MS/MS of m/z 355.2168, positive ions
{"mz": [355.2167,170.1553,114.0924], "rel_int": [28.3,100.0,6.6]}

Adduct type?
[M+H]+
Candidate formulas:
C14H31FN4O3S (-1.6 ppm), C17H30N4O2S (+1.6 ppm), C19H31ClN2O2 (+6.0 ppm), C17H27FN4O3 (+7.9 ppm), C14H32Cl2N6 (+8.4 ppm); 36 CHNOPSFCl formulas within 10 ppm
Formula:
C17H30N4O2S
What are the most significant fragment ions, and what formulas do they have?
170.1553 C10H20NO+; 114.0924 C6H12NO+
What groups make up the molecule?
amide, tertiary amine, morpholine
Which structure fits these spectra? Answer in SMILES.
CC1CN(C(C(=O)Nc2nnc(C(C)(C)C)s2)C(C)C)CC(C)O1
Instrument:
Bruker timsTOF Pro 2
Collision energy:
stepped 20/40/60 eV
Collision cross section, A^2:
194.1
